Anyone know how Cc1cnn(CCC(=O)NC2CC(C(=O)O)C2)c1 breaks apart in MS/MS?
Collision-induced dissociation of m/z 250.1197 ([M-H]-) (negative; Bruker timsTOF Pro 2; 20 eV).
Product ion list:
strong (>30%): 250.120 168.067 81.047
medium (5-30%): 124.076 114.056
weak (<5%): 206.130 152.083 97.066
